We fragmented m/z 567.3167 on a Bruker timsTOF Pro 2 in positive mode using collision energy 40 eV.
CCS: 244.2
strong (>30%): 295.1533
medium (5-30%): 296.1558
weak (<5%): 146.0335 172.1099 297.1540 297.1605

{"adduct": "[2M+Na]+", "neutral_mass": "272.1637", "formula": "C15H20N4O", "name": "1-[1-(3,5-dimethylphenyl)ethyl]-3-(1-methyl-1H-pyrazol-3-yl)urea", "smiles": "Cc1cc(C)cc(C(C)NC(=O)Nc2ccn(C)n2)c1"}
